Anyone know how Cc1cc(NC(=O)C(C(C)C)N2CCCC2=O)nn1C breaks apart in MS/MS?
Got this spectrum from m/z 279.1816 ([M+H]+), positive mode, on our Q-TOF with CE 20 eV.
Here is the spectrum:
intense, over 30%: [140.1077 [C8H14NO+]]
moderate, 5 to 30%: [168.1027 [C9H14NO2+] 261.1722 [C14H21N4O+]]
faint, up to 5%: [279.1824 [C14H23N4O2+]]
CCS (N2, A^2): 166.7
